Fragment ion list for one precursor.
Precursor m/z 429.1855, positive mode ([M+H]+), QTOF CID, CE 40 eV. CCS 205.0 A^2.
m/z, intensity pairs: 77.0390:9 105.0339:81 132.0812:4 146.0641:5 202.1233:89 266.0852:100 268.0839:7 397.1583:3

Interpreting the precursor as [M+H]+ gives M = 429.1855 - 1.0073, i.e. 428.1782 Da.
Of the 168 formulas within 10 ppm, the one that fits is C23H28N2O4S (+2.9 ppm, RDBE 11).
Here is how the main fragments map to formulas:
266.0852 C13H16NO3S+, loss of C10H13NO
146.0641 C6H12NOS+, loss of C17H17NO3
132.0812 C9H10N+, loss of C14H19NO4S
105.0339 C7H5O+, loss of C16H24N2O3S; benzoyl
77.0390 C6H5+, loss of C17H24N2O4S; phenyl
Possible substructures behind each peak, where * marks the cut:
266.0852 *C(=O)c1ccc(S(=O)(=O)N2CCCCC2C)cc1
132.0812 *C1Cc2ccccc2N(*)C1
105.0339 *C(=O)c1ccc(*)cc1
Output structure COC1Cc2ccccc2N(C(=O)c2ccc(S(=O)(=O)N3CCCCC3C)cc2)C1, formula C23H28N2O4S.
